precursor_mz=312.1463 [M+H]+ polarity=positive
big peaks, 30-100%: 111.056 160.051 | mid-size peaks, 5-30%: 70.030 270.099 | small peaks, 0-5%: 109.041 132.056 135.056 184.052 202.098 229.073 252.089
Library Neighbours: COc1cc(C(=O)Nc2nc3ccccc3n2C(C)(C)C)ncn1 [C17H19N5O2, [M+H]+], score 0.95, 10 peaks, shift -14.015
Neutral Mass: 311.1382
Formula: C16H17N5O2
Fragments: 270.099 C13H12N5O2+; 252.089 C13H10N5O+; 202.098 C11H12N3O+; 160.051 C8H6N3O+; 111.056 C5H7N2O+; 109.041 C5H5N2O+
Neutral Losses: C3H6 (propene) to 270.099
Rdbe: 11
Smiles: O(C)c1cc(C(=O)Nc2nc3ccccc3n2C(C)C)ncn1
Instrument: Bruker timsTOF Pro 2
Collision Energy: 40 eV
Ccs: 172.3
